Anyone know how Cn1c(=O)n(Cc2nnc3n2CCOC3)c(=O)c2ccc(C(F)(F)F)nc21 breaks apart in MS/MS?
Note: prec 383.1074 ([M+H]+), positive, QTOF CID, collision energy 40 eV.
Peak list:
m/z  intensity  ion
138.067  999  C6H8N3O+
383.108  993  C15H14F3N6O3+
110.061  967
270.049  315
258.049  161  C10H7F3N3O2+
311.076  92
215.043  81
246.049  65  C9H7F3N3O2+
